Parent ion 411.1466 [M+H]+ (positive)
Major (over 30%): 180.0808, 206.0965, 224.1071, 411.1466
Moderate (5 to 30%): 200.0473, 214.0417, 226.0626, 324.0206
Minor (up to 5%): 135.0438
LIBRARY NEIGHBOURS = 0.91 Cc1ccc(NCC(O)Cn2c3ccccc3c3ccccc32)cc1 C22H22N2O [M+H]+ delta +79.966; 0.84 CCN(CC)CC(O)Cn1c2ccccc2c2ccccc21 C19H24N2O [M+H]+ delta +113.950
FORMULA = C23H23ClN2O3
RDBE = 13
SMILES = COc1cc(NCC(O)Cn2c3ccccc3c3ccccc32)c(OC)cc1Cl
INSTRUMENT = Orbitrap ID-X
COLLISION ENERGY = NCE 20
